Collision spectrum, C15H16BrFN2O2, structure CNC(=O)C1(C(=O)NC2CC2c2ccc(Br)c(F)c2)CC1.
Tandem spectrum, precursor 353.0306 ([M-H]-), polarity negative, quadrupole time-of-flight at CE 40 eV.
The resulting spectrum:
78.9185 <100%>(Br-) 98.0626 <9%>(C5H8NO-) 117.0430 <3%> 128.0523 <9%> 148.0593 <8%> 196.0785 <9%> 210.9566 <12%>(C9H5BrF-) 216.0823 <16%>(C13H11FNO-) 296.0084 <5%>(C13H12BrFNO-).
